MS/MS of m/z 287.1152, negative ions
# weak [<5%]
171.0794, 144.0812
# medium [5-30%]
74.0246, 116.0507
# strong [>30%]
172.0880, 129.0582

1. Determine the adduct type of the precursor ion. [M-H]-
2. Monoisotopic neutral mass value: 288.1222
3. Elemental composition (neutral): C14H16N4O3
4. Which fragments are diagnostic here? 74.0246 = glycinate
5. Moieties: carboxylic acid, amide, benzene ring
6. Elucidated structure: Cc1nc(-c2ccccc2C)n(CC(=O)NCC(=O)O)n1
7. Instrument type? Bruker timsTOF Pro 2
8. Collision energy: 60 eV
9. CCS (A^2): 181.9
